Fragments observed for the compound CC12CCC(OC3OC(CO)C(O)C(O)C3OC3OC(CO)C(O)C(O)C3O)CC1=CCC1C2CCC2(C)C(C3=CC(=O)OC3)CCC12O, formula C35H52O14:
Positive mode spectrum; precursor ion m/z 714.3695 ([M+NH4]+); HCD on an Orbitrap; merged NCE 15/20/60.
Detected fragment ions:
[
(355.2269 100),
(373.2375 72),
(337.2165 44),
(85.0281 35),
(145.0494 34),
(325.1131 19),
(163.0600 17),
(105.0696 12),
(145.1008 11),
(159.1167 10),
(97.0281 10),
(81.0696 10)
]
